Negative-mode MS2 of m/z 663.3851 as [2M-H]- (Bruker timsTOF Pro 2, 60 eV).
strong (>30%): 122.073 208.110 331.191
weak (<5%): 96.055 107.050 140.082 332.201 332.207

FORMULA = C16H24N6O2
SMILES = n1c(C(C)NC(=O)c2cn(C)nc2C2CCOCC2)n[nH]c1CC
